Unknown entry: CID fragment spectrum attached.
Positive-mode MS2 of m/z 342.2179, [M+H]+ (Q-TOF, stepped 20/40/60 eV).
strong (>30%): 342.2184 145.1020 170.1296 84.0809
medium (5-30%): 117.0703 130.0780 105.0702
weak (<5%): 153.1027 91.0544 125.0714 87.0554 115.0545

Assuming [M+H]+, subtracting the adduct gives 342.2179 - 1.0073 = 341.2106 Da for the neutral.
Within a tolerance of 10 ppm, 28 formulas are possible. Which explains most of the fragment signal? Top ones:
C20H27N3O2 +0.9 ppm, 100%
C17H28FN3O3 -2.5 ppm, 98%
C13H24FN9O +5.4 ppm, 100%
C17H31N3O2S -9.0 ppm, 98%
Result: C20H27N3O2 (+0.9 ppm, RDBE 9). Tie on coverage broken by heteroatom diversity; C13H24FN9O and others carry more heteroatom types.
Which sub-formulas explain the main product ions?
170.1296 C8H16N3O+, loss of C12H12O
153.1027 C8H13N2O+, loss of C12H15NO
145.1020 C11H13+, loss of C9H15N3O2
130.0780 C10H10+, loss of C10H18N3O2
117.0703 C9H9+, loss of C11H19N3O2
105.0702 C8H9+, loss of C12H19N3O2
84.0809 C5H10N+, loss of C15H18N2O2; tetrahydropyridinium (piperidine type)
Parts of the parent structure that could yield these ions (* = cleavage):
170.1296 *N1CCC(N2CCNC2=O)CC1
153.1027 *CCC(CC*)N1CCNC1=O
145.1020 *Cc1ccc2c(c1)CCCC2
130.0780 *c1ccc2c(c1)CCCC2
The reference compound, O=C(Cc1ccc2c(c1)CCCC2)N1CCC(N2CCNC2=O)CC1, has the formula C20H27N3O2.
